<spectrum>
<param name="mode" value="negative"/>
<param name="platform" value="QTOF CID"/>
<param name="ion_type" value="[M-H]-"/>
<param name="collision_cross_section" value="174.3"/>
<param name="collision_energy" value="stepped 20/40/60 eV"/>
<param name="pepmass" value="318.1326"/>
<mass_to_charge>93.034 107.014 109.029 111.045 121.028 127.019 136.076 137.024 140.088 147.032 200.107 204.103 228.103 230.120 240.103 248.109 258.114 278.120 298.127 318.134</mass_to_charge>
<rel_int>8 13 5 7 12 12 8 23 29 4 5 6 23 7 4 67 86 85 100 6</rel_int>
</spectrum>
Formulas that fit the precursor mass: C15H20F3NO3 (+1.1 ppm), C9H22FN3O8 (+2.5 ppm), C12H21N3O7 (+6.0 ppm), C18H25NS2 (-9.3 ppm); 37 CHNOPSFCl formulas within 10 ppm. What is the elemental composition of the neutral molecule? C15H20F3NO3. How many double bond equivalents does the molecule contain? 5. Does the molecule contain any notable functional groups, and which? amide; alcohol; furan; trifluoromethyl. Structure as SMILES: Cc1cc(CO)oc1C(=O)NC1CCCCC1CC(F)(F)F.
